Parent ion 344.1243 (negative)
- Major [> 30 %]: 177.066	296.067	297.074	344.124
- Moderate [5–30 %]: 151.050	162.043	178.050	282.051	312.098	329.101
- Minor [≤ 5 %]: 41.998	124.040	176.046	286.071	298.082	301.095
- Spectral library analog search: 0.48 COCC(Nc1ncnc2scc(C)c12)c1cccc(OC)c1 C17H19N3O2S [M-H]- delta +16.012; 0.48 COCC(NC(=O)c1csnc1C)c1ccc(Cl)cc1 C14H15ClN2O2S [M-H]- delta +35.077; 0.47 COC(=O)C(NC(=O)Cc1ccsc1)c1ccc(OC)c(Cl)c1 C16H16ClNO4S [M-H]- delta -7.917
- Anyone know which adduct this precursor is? [M-H]-
- State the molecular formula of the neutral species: C17H19N3O5
- Proposed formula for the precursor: C17H18N3O5-
- For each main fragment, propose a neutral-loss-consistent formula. 329.101 C16H15N3O5-, 312.098 C16H14N3O4-, 296.067 C15H10N3O4-, 178.050 C9H8NO3-, 177.066 C9H9N2O2-, 162.043 C8H6N2O2-, 151.050 C7H7N2O2-, 124.040 C6H6NO2-
- Losses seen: CH3 (a methyl radical) to 329.101, CH4O (methanol) to 312.098
- Putative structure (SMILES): COc1cc(OC)c(OC)cc1C=NNC(=O)c1ccc(=O)n(C)c1
- Instrument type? Orbitrap ID-X
- Collision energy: NCE 20%
